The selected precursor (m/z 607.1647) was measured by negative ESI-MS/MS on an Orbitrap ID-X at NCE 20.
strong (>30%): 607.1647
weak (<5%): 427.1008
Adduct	[M-H]-
Formula	C28H32O15
Precursor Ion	C28H31O15-
Class	Flavonoid glycosides
Np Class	Shikimates and Phenylpropanoids > Flavonoids > Flavones
Smiles	C(O)C1OC(c2c(OC)cc3oc(-c4ccc(O)cc4)cc(=O)c3c2O)C(OC2OC(CO)C(O)C(O)C2O)C(O)C1O
Name	Spinosin
Reported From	Ziziphus jujuba, Ziziphus spina-christi
